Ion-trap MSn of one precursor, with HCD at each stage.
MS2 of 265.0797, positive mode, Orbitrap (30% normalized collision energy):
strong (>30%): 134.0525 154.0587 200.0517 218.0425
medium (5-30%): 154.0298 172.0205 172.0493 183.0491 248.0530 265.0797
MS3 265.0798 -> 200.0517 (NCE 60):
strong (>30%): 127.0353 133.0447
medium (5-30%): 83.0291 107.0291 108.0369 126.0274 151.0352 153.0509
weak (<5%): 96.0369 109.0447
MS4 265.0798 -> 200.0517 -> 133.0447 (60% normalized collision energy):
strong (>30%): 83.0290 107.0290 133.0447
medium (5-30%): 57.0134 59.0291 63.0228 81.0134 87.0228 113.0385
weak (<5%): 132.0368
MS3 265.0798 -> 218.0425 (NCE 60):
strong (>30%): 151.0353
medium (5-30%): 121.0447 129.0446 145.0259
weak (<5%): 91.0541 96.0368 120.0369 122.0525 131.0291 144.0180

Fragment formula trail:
C10H12F3N2O3+ -(CH4FNO)-> C9H8F2NO2+
C10H12F3N2O3+ -(CH5NO)-> C9H7F3NO2+
Give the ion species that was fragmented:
[M+H]+
Best-fit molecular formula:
C10H11F3N2O3
Which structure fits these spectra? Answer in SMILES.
CC(N)(c1cc([N+](=O)[O-])ccc1F)C(F)(F)CO
